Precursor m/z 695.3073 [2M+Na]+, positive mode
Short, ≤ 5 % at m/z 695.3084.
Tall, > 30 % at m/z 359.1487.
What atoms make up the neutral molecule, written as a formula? C19H20N4O2. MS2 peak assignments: 359.1487 C19H20N4NaO2+. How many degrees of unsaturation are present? 12. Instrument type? Bruker timsTOF Pro 2. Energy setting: 20 eV. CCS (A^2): 267.8.
